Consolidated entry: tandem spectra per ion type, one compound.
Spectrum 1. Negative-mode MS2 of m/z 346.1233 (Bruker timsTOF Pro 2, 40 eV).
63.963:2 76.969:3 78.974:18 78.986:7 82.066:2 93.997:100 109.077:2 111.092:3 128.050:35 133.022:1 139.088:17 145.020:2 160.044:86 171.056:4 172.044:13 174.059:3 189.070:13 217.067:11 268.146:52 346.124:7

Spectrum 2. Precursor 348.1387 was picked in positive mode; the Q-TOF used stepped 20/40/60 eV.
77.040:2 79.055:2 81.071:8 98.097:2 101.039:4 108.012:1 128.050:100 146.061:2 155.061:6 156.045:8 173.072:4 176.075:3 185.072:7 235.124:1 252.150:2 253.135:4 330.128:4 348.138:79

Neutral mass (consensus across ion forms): 347.1306 from 346.1233 as [M-H]-, 347.1314 from 348.1387 as [M+H]+
FORMULA: C17H21N3O3S
FRAGMENTS: from the [M-H]- precursor, 268.146 C16H18N3O-; 160.044 C6H10NO2S-; 128.050 C9H6N-; 93.997 CH4NO2S-; 78.974 HNO2S-
SMILES: CS(=O)(=O)NC1CCCC1CNC(=O)c1nccc2ccccc12
